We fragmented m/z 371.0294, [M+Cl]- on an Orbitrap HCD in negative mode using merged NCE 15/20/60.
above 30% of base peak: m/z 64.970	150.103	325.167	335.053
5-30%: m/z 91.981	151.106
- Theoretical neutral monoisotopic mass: 336.0602
- Which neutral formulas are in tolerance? C15H16N2O3S2 (-0.7 ppm), C9H15F3N2O6S (-0.9 ppm), C12H14F2N2O5S (+2.5 ppm), C9H14Cl2N8O2 (-5.0 ppm); 56 CHNOPSFCl formulas within 5 ppm
- Which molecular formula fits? C15H16N2O3S2
- Give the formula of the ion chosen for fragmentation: C15H16ClN2O3S2-
- Top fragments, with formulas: 335.053 C15H15N2O3S2-; 91.981 CH2NO2S-; 64.970 HO2S-
- Can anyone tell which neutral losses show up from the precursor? ClH (hydrogen chloride) to 335.053
- Connectivity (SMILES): CNS(=O)(=O)c1csc(C(=O)N2CCc3cccc(C)c32)c1
